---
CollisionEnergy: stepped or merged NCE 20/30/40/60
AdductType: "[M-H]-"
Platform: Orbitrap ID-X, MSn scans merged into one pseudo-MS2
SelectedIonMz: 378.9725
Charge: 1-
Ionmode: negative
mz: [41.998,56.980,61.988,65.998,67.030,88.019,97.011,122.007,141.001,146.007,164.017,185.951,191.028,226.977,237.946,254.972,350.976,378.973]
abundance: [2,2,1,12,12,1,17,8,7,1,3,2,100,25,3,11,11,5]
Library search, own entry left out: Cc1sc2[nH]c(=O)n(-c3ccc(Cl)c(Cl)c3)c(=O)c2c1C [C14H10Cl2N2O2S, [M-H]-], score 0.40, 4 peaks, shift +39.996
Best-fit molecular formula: C16H10Cl2N2O3S
What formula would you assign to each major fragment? 350.976 C15H9Cl2N2O2S-, 254.972 C10H5Cl2N2O2-, 226.977 C9H5Cl2N2O-, 122.007 C6H4NS-, 97.011 C5H5S-
Structure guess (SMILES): Cc1cc(C(=O)NN=Cc2coc3c(Cl)cc(Cl)cc3c2=O)cs1
Compound: N'-[(6,8-dichloro-4-oxo-4H-chromen-3-yl)methylene]-5-methyl-3-thiophenecarbohydrazide
